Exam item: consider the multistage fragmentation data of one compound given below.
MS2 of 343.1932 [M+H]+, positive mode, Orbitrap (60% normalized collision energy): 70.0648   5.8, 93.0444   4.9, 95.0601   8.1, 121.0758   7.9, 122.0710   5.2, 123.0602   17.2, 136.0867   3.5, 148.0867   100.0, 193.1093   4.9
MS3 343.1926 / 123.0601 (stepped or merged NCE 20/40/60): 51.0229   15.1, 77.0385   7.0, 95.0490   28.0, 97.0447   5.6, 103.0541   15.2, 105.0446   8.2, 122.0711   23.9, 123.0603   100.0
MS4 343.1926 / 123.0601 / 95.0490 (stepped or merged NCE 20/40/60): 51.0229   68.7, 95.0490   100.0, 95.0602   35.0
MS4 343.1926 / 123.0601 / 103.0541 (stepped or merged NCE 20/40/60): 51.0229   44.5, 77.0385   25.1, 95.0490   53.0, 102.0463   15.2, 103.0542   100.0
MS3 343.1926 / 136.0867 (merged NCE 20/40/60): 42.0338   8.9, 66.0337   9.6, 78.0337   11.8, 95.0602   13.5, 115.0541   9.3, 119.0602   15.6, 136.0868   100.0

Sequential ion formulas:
C19H24FN4O+, minus C11H16N4O gives C8H8F+, minus FH gives C8H7+
C19H24FN4O+, minus C12H14FNO gives C7H10N3+
{"formula": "C19H23FN4O", "smiles": "Cc1ccc(N2CC(N(C)C(=O)CCc3ccc(F)c(C)c3)C2)nn1"}
